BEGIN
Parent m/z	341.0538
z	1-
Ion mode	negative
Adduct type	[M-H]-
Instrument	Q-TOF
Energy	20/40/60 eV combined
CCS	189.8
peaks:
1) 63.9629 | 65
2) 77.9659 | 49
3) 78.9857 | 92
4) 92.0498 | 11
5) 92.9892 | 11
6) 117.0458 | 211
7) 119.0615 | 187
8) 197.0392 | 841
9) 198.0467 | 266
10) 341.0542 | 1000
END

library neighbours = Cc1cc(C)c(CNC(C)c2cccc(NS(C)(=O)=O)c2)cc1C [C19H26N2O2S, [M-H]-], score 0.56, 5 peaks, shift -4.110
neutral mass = 342.0605
candidate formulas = C15H16ClFN2O2S (+1.7 ppm), C14H18Cl2F2O3 (+2.8 ppm), C11H14F4N4S2 (+4.3 ppm), C8H10F4N8OS (-6.9 ppm); 118 CHNOPSFCl formulas within 10 ppm
formula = C15H16ClFN2O2S
groups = aniline nitrogen; sulfonamide; benzene ring; aryl fluoride; aryl chloride
smiles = c1(Cl)ccc(CNc2ccc(CNS(C)(=O)=O)cc2)cc1F
